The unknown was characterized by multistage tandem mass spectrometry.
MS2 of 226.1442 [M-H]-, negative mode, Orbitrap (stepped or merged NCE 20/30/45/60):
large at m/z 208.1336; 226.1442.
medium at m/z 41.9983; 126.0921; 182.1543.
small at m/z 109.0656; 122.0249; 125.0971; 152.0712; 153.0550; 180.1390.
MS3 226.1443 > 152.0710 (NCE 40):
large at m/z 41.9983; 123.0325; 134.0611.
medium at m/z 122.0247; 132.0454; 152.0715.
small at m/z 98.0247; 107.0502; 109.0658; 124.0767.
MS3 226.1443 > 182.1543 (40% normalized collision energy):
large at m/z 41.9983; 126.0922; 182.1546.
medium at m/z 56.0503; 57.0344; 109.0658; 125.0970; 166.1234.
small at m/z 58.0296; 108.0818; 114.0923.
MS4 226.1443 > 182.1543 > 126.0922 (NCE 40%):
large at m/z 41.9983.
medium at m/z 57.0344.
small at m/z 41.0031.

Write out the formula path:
C12H20NO3- -(C4H10O)-> C8H10NO2-
C12H20NO3- -(CO2)-> C11H20NO- -(C4H8)-> C7H12NO-
FORMULA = C12H21NO3
SMILES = N(C(=O)CC1(C(=O)O)CCCC1)C(C)(C)C
